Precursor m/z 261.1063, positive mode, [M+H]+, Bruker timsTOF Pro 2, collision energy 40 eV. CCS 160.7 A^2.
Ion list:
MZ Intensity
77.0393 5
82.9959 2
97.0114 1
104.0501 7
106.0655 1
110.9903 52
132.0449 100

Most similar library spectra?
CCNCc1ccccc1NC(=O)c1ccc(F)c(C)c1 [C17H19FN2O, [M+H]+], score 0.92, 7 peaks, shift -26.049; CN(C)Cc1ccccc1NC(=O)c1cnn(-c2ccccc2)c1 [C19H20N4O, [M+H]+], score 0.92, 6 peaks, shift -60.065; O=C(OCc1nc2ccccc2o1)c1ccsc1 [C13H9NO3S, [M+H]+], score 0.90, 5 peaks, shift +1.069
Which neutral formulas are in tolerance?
C14H16N2OS (+2.7 ppm), C13H18ClFO2 (+4.2 ppm), C19H13F (-4.2 ppm); 24 CHNOPSFCl formulas within 10 ppm
Molecular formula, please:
C14H16N2OS
Are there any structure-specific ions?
77.0393 = phenyl
Write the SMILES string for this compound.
CCNCc1ccccc1NC(=O)c1ccsc1
